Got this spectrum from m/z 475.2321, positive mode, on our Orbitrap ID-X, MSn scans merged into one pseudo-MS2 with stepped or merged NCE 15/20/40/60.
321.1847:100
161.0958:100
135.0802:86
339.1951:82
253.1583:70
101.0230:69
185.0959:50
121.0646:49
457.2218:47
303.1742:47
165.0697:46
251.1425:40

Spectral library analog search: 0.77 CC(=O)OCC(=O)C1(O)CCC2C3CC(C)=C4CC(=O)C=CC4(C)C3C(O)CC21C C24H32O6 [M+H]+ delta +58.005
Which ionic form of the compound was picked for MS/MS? [M+H]+
Candidate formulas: C26H34O8 (-1.1 ppm), C27H38O3S2 (-3.0 ppm), C21H37F3O6S (-3.1 ppm); 98 CHNOPSFCl formulas within 5 ppm
Formula: C26H34O8
Main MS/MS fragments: 339.1951 C22H27O3+, 321.1847 C22H25O2+, 253.1583 C18H21O+, 161.0958 C11H13O+, 135.0802 C9H11O+
Double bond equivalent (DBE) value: 10
What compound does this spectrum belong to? Methylprednisolone hemisuccinate
Write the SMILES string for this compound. CC1CC2C(C(O)CC3(C)C2CCC3(O)C(=O)COC(=O)CCC(=O)O)C2(C)C=CC(=O)C=C12
